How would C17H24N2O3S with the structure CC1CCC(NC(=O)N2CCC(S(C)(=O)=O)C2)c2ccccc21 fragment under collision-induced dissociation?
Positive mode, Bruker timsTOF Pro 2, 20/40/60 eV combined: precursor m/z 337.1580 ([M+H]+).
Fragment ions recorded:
145.102=100.0, 176.038=46.4, 193.065=38.2, 117.070=24.1, 150.059=22.5, 337.159=14.0, 91.055=12.1, 105.070=9.1
